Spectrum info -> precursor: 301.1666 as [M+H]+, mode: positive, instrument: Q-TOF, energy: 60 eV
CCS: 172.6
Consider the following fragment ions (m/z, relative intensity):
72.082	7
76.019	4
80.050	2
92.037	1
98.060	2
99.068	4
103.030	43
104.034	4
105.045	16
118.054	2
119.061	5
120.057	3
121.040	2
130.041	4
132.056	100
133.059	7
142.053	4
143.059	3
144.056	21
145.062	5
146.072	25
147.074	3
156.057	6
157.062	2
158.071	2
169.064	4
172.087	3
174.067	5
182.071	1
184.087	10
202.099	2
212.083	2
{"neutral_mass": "300.1586", "precursor_ion": "C16H21N4O2+", "fragments": "184.087 C11H10N3+, 156.057 C9H6N3+, 146.072 C8H8N3+, 144.056 C8H6N3+, 132.056 C7H6N3+, 105.045 C6H5N2+, 103.030 C6H3N2+, 72.082 C4H10N+", "formula": "C16H20N4O2", "rdbe": "9", "groups": "amide; alcohol; nitrile; pyridine; piperidine; pyrrolidine", "name": "2-[3-hydroxy-3-(pyrrolidine-1-carbonyl)piperidin-1-yl]pyridine-4-carbonitrile", "smiles": "N#Cc1ccnc(N2CCCC(O)(C(=O)N3CCCC3)C2)c1"}
